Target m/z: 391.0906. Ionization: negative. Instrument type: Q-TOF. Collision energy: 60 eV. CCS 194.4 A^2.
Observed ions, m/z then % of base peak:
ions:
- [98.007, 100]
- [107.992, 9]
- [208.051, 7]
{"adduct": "[M+HCOO]-", "formula": "C16H18N4OS2", "fragments": "107.992 C5H2NS-; 98.007 C4H4NS-", "groups": "amide, tertiary amine, nitrile, pyrrolidine, thiophene, thiazole", "smiles": "CC(=O)NC1(c2nc(C)cs2)CCN(Cc2cc(C#N)cs2)C1"}
